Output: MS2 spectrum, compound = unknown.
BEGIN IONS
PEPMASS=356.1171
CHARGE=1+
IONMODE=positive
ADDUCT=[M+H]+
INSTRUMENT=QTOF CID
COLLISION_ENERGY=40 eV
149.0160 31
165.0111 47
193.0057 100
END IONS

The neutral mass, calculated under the [M+H]+ assumption, is 356.1171 - 1.0073 = 355.1098 Da.
Even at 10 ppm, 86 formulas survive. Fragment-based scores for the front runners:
C12H18ClN9S +1.1 ppm, 100%
C17H17N5O2S -1.3 ppm, 100%
C11H16F3N5O5 -1.5 ppm, 100%
C19H18ClN3O2 +3.0 ppm, 100%
Same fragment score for C19H18ClN3O2 and C12H18ClN9S; reported formula C19H18ClN3O2 (error +3.0 ppm, RDBE 12).
Which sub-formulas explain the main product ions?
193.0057 C10H6ClO2+, loss of C9H13N3
165.0111 C9H6ClO+, loss of C10H13N3O
149.0160 C9H6Cl+, loss of C10H13N3O2
The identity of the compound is O=C(C1=Cc2cc(Cl)ccc2OC1)N1CCN(c2ccccn2)CC1, formula C19H18ClN3O2.
